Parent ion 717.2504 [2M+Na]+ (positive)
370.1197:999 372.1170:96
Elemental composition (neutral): C17H21N3O3S. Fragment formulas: 370.1197 C17H21N3NaO3S+. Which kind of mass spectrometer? Bruker timsTOF Pro 2. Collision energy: 40 eV. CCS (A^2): 249.9.
